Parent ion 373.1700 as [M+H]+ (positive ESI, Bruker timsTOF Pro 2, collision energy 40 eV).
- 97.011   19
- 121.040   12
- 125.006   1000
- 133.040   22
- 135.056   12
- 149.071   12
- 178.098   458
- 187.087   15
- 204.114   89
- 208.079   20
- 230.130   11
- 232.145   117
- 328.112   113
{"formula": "C19H24N4O2S", "groups": "amide, pyridine, piperidine, thiophene", "smiles": "CCNC(=O)c1ccc(N2CCC(NC(=O)c3ccc(C)s3)CC2)nc1", "name": "N-ethyl-6-[4-(5-methylthiophene-2-amido)piperidin-1-yl]pyridine-3-carboxamide"}
